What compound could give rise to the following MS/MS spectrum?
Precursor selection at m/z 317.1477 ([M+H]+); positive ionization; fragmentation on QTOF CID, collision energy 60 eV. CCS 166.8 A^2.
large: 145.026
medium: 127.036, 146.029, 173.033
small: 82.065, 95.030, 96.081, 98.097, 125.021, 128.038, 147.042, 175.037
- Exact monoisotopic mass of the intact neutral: 316.1399
- Propose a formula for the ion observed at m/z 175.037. C8H6F3O+
- Neutral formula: C15H19F3N2O2
- Sum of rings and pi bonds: 6
- Name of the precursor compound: 1-(4-amino-2-methylpiperidin-1-yl)-2-[3-(trifluoromethyl)phenoxy]ethan-1-one
- Structure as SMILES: C1CC(N)CC(C)N1C(=O)COc1cccc(C(F)(F)F)c1
